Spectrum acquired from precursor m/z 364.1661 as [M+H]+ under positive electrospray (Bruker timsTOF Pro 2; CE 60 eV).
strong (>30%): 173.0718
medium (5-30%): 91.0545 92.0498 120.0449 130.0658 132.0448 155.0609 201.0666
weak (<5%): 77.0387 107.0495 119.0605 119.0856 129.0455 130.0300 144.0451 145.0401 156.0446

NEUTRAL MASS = 363.1583
PRECURSOR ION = C21H22N3O3+
FRAGMENTS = 173.0718 C10H9N2O+; 130.0658 C9H8N+; 91.0545 C7H7+
DIAGNOSTIC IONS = 77.0387 = phenyl
FORMULA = C21H21N3O3
RDBE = 13
GROUPS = amide, benzene ring, pyrimidine
SMILES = O=C(CCc1nc2ccccc2c(=O)[nH]1)N1CC(COc2ccccc2)C1
NAME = 2-{3-oxo-3-[3-(phenoxymethyl)azetidin-1-yl]propyl}-3,4-dihydroquinazolin-4-one
